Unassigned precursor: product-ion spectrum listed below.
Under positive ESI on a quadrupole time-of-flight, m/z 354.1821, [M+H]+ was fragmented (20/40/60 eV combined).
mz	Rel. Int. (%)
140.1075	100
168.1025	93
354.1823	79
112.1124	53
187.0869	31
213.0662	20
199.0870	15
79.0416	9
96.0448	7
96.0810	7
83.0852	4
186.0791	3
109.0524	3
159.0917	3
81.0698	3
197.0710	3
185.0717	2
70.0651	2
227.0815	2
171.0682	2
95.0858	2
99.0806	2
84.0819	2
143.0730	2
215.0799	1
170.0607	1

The [M+H]+ assignment implies a neutral mass of 354.1821 - 1.0073 = 353.1748 Da.
Within 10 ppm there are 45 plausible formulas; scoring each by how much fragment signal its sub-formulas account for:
C13H23N9OS +0.6 ppm, 98%
C20H23N3O3 +2.5 ppm, 99%
C10H21F2N9O3 +3.6 ppm, 99%
Equal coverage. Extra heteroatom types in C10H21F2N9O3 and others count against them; C20H23N3O3 stands (+2.5 ppm, RDBE 11).
Explaining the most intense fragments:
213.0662 C12H9N2O2+, loss of C8H15NO
199.0870 C12H11N2O+, loss of C8H13NO2
187.0869 C11H11N2O+, loss of C9H13NO2
168.1025 C9H14NO2+, loss of C11H10N2O
140.1075 C8H14NO+, loss of C12H10N2O2
112.1124 C7H14N+, loss of C13H10N2O3
79.0416 C5H5N+, loss of C15H19N2O3
All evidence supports C20H23N3O3 with the connectivity O=C(CN1CCCCCCC1=O)Nc1ccc(Oc2ccncc2)cc1.
